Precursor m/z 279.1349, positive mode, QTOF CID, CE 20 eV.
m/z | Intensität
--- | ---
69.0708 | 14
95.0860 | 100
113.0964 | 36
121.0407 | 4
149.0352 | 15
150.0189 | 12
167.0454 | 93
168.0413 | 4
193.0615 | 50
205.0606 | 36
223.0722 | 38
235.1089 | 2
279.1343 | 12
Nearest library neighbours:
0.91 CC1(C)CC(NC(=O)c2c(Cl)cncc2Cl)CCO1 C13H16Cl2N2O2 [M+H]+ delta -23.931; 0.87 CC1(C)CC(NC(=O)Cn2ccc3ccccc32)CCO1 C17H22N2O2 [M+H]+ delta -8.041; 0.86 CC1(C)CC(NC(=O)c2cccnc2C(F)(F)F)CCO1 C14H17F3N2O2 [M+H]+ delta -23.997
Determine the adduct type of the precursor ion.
[M+H]+
Molecular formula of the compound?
C14H18N2O4
Output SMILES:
CC1(C)CC(NC(=O)c2cccc(C(=O)O)n2)CCO1
